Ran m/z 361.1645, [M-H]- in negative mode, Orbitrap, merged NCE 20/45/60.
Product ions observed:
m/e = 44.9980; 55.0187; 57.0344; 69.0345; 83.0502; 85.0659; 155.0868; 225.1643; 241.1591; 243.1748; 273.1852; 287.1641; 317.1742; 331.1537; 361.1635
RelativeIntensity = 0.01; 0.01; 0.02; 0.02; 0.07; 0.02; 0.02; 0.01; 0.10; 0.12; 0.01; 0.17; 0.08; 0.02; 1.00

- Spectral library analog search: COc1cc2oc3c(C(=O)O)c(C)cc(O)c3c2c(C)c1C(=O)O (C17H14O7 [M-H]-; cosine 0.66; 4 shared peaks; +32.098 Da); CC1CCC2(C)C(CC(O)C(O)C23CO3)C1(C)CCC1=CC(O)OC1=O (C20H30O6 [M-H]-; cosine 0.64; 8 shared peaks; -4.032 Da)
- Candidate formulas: C16H30F4S2 (-2.0 ppm), C20H26O6 (-3.2 ppm), C16H22F4N4O (-3.3 ppm), C24H26OS (+3.7 ppm), C14H24F2N6OS (+4.8 ppm); 33 CHNOPSFCl formulas within 5 ppm
- What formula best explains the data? C20H26O6
- What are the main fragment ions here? 317.1742 C19H25O4-, 287.1641 C18H23O3-, 243.1748 C17H23O-, 241.1591 C17H21O-, 83.0502 C5H7O-
- Chemical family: Lipids and lipid-like molecules > Prenol lipids > Terpene lactones
- What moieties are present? lactone, alcohol
- Proposed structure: CC1CCC23COC(=O)C2=CC(O)CC3C1(C)CCC1=CC(=O)OC1O
